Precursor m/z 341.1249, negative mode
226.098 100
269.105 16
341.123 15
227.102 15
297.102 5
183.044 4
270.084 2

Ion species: [M-H]-. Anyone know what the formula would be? C17H18N4O4. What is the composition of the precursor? C17H17N4O4-. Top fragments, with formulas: 269.105 C14H13N4O2-, 226.098 C13H12N3O-. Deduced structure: CC(OC(=O)c1cc(-c2ccco2)nc2c1cnn2C(C)C)C(N)=O. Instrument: Bruker timsTOF Pro 2. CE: 20/40/60 eV combined. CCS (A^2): 188.1.
